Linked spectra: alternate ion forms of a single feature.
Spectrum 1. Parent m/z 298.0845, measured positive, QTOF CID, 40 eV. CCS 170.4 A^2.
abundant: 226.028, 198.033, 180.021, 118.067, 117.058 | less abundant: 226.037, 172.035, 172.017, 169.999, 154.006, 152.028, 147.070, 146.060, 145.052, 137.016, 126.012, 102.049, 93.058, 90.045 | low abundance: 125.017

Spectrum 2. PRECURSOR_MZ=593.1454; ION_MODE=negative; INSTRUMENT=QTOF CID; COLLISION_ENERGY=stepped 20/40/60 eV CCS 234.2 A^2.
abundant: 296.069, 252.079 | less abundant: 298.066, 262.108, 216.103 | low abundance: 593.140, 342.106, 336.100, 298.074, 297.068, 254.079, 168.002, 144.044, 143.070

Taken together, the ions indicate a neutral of 297.0772 from 298.0845 as [M+H]+; 297.0763 from 593.1454 as [2M-H]-.
1. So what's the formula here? C14H16ClNO4
2. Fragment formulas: from the [2M-H]- precursor, 296.069 C14H15ClNO4-; 252.079 C13H15ClNO2-; 216.103 C13H14NO2-
3. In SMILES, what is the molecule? CC(OCC1CC1)C(=O)Nc1ccc(Cl)c(C(=O)O)c1
